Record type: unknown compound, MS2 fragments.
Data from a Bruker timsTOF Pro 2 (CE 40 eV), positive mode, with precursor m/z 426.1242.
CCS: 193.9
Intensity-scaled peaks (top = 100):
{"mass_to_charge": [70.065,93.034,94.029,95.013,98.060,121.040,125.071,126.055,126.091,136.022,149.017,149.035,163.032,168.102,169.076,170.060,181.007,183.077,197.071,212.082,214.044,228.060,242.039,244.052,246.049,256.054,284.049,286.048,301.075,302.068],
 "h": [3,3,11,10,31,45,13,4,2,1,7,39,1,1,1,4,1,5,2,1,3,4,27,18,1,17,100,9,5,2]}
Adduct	[M+H]+
Neutral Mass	425.1158
Formula	C20H19N5O4S
Groups	amide; lactam; imide; thioether; benzene ring; furan
Name	N-(2-{[5-(furan-2-yl)-4-phenyl-4H-1,2,4-triazol-3-yl]sulfanyl}acetyl)-2-(2-oxopyrrolidin-1-yl)acetamide
Smiles	O=C(CSc1nnc(-c2ccco2)n1-c1ccccc1)NC(=O)CN1CCCC1=O
